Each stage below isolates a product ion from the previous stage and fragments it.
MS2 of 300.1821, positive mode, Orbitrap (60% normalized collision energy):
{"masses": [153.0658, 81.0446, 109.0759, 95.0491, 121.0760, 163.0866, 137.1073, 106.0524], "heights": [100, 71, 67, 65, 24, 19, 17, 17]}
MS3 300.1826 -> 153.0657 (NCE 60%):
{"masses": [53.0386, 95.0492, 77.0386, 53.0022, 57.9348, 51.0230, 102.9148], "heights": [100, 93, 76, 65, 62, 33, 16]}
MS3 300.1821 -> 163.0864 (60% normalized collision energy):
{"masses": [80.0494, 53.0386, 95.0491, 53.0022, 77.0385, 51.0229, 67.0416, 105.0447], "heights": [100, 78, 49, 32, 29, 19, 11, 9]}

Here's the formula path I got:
C16H22N5O+ -(C7H11N3)-> C9H11N2O+
Q: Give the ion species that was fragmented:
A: [M+H]+
Q: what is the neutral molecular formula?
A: C16H21N5O
Q: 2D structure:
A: O=C(Nc1nccnc1CCC)c1cc(C2CC2)nn1CC
